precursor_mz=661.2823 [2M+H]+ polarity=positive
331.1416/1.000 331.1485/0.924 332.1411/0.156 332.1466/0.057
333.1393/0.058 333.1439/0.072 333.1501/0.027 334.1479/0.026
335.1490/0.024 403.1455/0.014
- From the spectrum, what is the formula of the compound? C13H22N4O4S
- Instrument: Bruker timsTOF Pro 2
- Collision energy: 20 eV
- CCS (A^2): 244.1
